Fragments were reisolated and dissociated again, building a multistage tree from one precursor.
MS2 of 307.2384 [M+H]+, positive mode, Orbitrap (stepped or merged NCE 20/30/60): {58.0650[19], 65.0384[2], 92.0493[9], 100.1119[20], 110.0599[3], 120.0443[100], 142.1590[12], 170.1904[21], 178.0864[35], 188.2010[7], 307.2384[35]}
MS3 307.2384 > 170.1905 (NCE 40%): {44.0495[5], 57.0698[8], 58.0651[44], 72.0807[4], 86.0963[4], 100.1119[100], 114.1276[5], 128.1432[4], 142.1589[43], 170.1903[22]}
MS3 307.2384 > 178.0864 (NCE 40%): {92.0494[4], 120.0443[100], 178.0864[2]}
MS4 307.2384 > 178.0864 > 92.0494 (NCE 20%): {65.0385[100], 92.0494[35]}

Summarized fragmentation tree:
C18H31N2O2+ -(C7H7NO2)-> C11H24N+
C18H31N2O2+ -(C8H19N)-> C10H12NO2+ -(C4H6O2)-> C6H6N+
1. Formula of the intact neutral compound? C18H30N2O2
2. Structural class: Benzoic acids and derivatives
3. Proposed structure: CCCCN(CCCC)CCCOC(=O)c1ccc(N)cc1
4. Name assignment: butacaine
